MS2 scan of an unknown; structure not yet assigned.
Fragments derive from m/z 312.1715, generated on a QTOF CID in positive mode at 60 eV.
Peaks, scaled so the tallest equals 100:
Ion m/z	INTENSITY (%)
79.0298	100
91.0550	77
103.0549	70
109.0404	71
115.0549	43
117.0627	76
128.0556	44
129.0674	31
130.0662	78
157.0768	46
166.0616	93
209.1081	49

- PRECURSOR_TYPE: [M+H]+
- Give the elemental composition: C18H21N3O2
- Please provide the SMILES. c1nc(C(=O)OC)cnc1N1CCC(C)(c2ccccc2)CC1
